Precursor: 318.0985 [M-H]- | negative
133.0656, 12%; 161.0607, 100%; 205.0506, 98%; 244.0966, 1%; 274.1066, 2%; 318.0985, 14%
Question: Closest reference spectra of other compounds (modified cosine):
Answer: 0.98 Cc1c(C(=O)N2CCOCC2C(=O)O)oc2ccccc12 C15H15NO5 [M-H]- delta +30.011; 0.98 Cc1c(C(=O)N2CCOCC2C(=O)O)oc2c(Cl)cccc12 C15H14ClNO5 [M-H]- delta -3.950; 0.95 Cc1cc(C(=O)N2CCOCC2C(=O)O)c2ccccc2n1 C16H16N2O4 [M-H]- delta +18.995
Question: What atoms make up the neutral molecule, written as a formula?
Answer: C16H17NO6
Question: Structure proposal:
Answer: COc1cccc2c(C)c(C(=O)N3CCOCC3C(=O)O)oc12
Question: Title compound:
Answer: 4-(7-methoxy-3-methyl-1-benzofuran-2-carbonyl)morpholine-3-carboxylic acid
Question: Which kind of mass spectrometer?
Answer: Bruker timsTOF Pro 2
Question: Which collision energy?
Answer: 20 eV
Question: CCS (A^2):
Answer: 173.6
